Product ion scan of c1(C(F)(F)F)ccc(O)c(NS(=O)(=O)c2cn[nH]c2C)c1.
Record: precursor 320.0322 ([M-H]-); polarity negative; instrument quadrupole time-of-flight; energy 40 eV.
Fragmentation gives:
81.046;100.0 134.005;3.3(C7HFNO-) 144.000;2.1 145.008;84.8 154.012;50.9(C7H2F2NO-)
